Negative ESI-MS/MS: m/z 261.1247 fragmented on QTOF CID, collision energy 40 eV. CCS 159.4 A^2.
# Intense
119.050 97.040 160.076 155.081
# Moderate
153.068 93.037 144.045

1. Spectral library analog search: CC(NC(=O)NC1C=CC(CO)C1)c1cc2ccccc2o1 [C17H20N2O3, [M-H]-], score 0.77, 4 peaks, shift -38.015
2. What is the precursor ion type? [M-H]-
3. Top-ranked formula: C14H18N2O3
4. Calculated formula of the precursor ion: C14H17N2O3-
5. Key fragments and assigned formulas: 160.076 C10H10NO-, 144.045 C9H6NO-, 119.050 C8H7O-, 97.040 C4H5N2O-
6. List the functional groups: alcohol, urea, benzene ring, furan
7. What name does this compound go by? 1-[1-(1-benzofuran-2-yl)ethyl]-3-(1-hydroxypropan-2-yl)urea
8. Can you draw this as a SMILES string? C(=O)(NC(C)CO)NC(C)c1cc2ccccc2o1
